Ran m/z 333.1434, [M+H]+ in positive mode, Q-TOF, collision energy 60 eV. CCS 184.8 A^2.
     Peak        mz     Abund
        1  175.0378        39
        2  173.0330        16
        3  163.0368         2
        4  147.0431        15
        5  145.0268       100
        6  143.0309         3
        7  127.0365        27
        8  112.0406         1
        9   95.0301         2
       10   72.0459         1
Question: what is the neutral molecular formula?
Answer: C15H19F3N2O3
Question: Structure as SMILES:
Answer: CC(C)NC(=O)CCNC(=O)COc1ccc(C(F)(F)F)cc1
Question: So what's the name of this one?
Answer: N-(propan-2-yl)-3-{2-[4-(trifluoromethyl)phenoxy]acetamido}propanamide
